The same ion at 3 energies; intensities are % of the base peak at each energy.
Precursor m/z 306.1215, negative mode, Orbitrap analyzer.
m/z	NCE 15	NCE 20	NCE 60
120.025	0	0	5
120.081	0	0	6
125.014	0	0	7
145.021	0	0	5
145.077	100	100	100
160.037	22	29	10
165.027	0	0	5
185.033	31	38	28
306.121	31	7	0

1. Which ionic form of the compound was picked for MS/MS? [M-H]-
2. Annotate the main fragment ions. 185.033 C8H4F3N2-, 145.077 C9H9N2-
3. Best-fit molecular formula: C16H16F3N3
4. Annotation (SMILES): Cc1cc(C)cc(NC(N)=Nc2ccccc2C(F)(F)F)c1
5. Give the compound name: 1A-116
